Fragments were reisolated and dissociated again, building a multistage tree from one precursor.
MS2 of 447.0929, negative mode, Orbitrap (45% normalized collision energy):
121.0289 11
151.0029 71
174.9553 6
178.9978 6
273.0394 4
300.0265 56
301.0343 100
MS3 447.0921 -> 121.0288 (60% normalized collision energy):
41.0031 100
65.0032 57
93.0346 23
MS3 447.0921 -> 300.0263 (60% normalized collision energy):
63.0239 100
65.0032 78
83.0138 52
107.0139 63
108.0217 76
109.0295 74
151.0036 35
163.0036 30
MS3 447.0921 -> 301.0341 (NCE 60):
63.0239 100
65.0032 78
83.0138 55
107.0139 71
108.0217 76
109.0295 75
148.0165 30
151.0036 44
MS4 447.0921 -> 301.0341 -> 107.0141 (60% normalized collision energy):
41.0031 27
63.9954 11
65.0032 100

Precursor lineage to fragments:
C21H19O11- -(C6H11O4)-> C15H8O7-
C21H19O11- -(C6H10O4)-> C15H9O7- -(C9H6O5)-> C6H3O2-
- Which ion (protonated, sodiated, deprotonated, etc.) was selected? [M-H]-
- From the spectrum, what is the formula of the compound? C21H20O11
- Which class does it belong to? Flavonoids
- Metabolite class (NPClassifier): Shikimates and Phenylpropanoids > Flavonoids
- What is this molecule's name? Vincetoxicoside B
- Best-matching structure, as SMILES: CC1OC(Oc2cc(O)c3c(=O)c(O)c(-c4ccc(O)c(O)c4)oc3c2)C(O)C(O)C1O
- Known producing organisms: Hypericum japonicum, Arabidopsis thaliana
